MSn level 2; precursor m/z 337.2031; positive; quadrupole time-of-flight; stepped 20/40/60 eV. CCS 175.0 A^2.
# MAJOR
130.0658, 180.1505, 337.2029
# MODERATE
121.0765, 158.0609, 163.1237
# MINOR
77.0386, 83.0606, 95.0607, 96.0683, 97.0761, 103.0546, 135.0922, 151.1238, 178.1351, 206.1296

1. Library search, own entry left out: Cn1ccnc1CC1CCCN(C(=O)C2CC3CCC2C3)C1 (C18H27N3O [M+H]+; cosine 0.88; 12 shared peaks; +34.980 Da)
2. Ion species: [M+H]+
3. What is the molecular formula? C20H24N4O
4. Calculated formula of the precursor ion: C20H25N4O+
5. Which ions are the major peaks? 180.1505 C10H18N3+; 163.1237 C10H15N2+; 158.0609 C10H8NO+; 135.0922 C8H11N2+; 130.0658 C9H8N+; 121.0765 C7H9N2+; 96.0683 C5H8N2+; 95.0607 C5H7N2+
6. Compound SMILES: Cn1ccnc1CC1CCCN(C(=O)Cc2c[nH]c3ccccc23)C1
